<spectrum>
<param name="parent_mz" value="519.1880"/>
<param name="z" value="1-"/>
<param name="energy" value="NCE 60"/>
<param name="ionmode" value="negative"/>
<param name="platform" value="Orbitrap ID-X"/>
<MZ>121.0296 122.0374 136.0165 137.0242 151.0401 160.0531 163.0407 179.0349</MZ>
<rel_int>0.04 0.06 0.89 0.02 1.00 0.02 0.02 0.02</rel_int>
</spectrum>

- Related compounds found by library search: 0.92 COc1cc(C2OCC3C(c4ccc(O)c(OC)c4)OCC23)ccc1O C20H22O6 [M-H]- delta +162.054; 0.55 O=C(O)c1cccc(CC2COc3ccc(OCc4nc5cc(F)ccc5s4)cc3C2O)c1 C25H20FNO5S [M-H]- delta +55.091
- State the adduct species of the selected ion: [M-H]-
- Based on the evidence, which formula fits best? C26H32O11
- What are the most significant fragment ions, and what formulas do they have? 151.0401 C8H7O3-; 136.0165 C7H4O3-; 122.0374 C7H6O2-
- Assign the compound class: Lignans, neolignans and related compounds > Lignan glycosides
- Biosynthetic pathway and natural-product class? Shikimates and Phenylpropanoids > Lignans
- Proposed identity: Symplocosin
- Tentative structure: COc1cc(C2OCC3C(c4ccc(OC5OC(CO)C(O)C(O)C5O)c(OC)c4)OCC23)ccc1O
- What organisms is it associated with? Cistanche tubulosa, Cistanche phelypaea and 14 more
